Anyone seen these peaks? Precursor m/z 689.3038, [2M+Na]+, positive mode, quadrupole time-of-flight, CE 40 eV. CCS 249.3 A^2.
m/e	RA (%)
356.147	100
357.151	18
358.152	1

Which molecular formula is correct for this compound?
C18H23NO5
Q: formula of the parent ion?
C36H46N2NaO10+
Major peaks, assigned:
356.147 C18H23NNaO5+
